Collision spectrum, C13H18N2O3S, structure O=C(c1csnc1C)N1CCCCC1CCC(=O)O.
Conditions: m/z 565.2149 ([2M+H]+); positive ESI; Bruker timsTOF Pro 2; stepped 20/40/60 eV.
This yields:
>30% at m/z 126.002 283.111.
5-30% at m/z 140.108.
<5% at m/z 265.100.
Ion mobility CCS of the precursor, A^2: 218.6
